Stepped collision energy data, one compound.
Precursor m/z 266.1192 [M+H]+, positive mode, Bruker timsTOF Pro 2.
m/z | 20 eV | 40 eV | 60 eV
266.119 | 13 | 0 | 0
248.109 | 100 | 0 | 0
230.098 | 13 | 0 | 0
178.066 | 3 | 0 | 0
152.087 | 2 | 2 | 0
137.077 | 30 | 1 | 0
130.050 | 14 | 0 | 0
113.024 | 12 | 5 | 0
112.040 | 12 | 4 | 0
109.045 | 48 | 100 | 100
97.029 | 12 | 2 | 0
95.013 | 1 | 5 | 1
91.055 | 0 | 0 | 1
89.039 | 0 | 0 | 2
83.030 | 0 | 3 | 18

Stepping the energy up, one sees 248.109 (C14H15FNO2+) lose its lead to 109.045 (C7H6F+).
{"fragments": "248.109 C14H15FNO2+, 230.098 C14H13FNO+, 137.077 C9H10F+, 130.050 C5H8NO3+, 113.024 C5H5O3+, 112.040 C5H6NO2+, 109.045 C7H6F+, 97.029 C5H5O2+", "formula": "C14H16FNO3", "smiles": "CC(Cc1ccccc1F)NC(=O)C1(C(=O)O)CC1", "name": "1-{[1-(2-fluorophenyl)propan-2-yl]carbamoyl}cyclopropane-1-carboxylic acid"}
